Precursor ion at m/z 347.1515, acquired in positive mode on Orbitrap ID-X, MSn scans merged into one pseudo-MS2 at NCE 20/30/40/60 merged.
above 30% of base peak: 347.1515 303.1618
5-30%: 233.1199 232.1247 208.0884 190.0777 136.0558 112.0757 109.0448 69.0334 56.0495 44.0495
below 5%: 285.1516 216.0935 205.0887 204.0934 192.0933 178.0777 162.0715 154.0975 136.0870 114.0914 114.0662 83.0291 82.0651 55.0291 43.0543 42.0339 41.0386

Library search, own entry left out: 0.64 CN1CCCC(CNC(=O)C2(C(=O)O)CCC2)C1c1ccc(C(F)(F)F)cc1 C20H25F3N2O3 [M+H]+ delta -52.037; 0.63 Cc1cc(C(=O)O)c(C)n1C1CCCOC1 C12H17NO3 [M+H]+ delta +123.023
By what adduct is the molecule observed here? [M+H]+
What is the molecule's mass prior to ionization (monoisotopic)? 346.1441
What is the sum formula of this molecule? C17H19FN4O3
Can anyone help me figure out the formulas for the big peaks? 303.1618 C16H20FN4O+, 233.1199 C12H14FN4+, 190.0777 C10H9FN3+, 112.0757 C6H10NO+, 109.0448 C7H6F+, 69.0334 C4H5O+, 56.0495 C3H6N+, 44.0495 C2H6N+
Annotated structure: C(=O)(N1CCn2c(Cc3ccccc3F)nnc2C1)C(C)(C)C(=O)O
